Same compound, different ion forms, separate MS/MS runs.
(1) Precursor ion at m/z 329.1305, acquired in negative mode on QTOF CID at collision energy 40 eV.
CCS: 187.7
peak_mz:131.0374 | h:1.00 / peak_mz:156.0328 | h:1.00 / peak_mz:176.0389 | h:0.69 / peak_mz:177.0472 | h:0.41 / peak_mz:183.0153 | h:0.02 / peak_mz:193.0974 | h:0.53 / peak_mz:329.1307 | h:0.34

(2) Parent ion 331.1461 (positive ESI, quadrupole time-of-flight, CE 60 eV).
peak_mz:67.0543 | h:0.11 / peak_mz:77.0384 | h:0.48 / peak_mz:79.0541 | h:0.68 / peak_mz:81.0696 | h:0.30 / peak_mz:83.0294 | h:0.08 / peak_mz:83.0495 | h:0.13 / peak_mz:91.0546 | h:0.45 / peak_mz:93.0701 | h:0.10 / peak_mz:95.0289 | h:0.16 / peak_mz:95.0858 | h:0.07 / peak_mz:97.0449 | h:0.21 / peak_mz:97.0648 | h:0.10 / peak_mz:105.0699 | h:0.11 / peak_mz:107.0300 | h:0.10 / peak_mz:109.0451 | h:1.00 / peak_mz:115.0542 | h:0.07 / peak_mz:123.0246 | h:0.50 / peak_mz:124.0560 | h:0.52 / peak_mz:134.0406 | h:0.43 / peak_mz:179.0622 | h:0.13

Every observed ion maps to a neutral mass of 330.1378 from 329.1305 as [M-H]-, 330.1388 from 331.1461 as [M+H]+.
1. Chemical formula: C18H19FN2O3
2. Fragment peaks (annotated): from the [M-H]- precursor, 193.0974 C10H13N2O2-, 177.0472 C9H6FN2O-, 176.0389 C9H5FN2O-, 156.0328 C9H4N2O-
3. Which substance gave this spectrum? rac-(1R,2S)-N-[5-(2-fluorophenyl)-1,2-oxazol-3-yl]-2-(oxan-4-yl)cyclopropane-1-carboxamide
4. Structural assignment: O=C(Nc1cc(-c2ccccc2F)on1)C1CC1C1CCOCC1
